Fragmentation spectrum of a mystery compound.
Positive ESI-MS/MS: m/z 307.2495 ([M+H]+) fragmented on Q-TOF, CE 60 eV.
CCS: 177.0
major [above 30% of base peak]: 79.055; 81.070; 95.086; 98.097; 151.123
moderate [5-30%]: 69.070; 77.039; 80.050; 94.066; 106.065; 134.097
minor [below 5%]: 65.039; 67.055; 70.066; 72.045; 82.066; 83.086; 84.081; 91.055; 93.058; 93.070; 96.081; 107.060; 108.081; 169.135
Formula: C17H30N4O
Smiles: CC(C)=CCCC(C)NC1CCCCC1n1cc(CO)nn1
